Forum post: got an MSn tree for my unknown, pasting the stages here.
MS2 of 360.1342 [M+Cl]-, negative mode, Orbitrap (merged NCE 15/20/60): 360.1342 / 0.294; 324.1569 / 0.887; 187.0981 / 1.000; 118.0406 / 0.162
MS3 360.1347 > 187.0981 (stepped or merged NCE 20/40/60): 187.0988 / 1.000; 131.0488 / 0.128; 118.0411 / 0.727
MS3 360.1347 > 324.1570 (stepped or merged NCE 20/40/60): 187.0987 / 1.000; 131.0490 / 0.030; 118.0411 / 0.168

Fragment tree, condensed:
C16H19ClN7O- -(C6H8ClN3O)-> C10H11N4-
C16H19ClN7O- -(ClH)-> C16H18N7O-
1. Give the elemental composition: C16H19N7O
2. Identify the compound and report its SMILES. CCn1cc(NC(=O)N2CCN(c3ccc(C#N)cn3)CC2)cn1
